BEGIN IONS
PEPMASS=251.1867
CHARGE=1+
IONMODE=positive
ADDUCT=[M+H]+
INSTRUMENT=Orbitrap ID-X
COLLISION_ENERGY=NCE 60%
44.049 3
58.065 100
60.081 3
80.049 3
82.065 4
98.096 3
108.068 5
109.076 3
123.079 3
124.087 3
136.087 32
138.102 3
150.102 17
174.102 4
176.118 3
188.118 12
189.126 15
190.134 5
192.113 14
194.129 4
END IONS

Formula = C13H22N4O
Smiles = CCc1cc(N2CCC(O)(CN(C)C)C2)ncn1
